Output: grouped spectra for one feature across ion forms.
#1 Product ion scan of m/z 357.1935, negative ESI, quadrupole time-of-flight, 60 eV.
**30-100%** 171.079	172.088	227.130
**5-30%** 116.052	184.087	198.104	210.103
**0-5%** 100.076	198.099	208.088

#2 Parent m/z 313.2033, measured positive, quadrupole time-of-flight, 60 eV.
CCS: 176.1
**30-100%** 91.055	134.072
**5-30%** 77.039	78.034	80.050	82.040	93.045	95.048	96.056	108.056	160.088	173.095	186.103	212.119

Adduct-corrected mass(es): 312.1953 from 357.1935 as [M+HCOO]-, 312.1960 from 313.2033 as [M+H]+.
Q: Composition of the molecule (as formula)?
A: C18H24N4O
Q: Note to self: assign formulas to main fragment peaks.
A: from the [M+HCOO]- precursor, 227.130 C13H15N4-, 210.103 C13H12N3-, 198.104 C12H12N3-, 184.087 C11H10N3-, 172.088 C10H10N3-
Q: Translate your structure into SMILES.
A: CC(C)CC(=O)NC1CCc2nnc(Cc3ccccc3)n2C1
Q: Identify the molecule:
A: N-{3-benzyl-5H,6H,7H,8H-[1,2,4]triazolo[4,3-a]pyridin-6-yl}-3-methylbutanamide
